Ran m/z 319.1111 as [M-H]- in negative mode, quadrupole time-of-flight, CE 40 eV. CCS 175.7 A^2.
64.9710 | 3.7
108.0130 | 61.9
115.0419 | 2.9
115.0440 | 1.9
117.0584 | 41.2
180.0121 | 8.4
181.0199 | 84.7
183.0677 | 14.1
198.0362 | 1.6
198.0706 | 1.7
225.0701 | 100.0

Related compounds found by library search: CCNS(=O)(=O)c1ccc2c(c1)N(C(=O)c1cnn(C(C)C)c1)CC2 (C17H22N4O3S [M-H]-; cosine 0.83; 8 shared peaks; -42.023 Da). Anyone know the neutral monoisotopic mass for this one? 320.1195. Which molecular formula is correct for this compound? C16H20N2O3S. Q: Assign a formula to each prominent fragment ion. 225.0701 C10H13N2O2S-, 183.0677 C12H9NO-, 181.0199 C8H7NO2S-, 180.0121 C8H6NO2S-, 117.0584 C8H7N-, 108.0130 C2H6NO2S-, 64.9710 HO2S-. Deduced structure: CCNS(=O)(=O)c1ccc2c(c1)N(C(=O)C1=CCCC1)CC2.
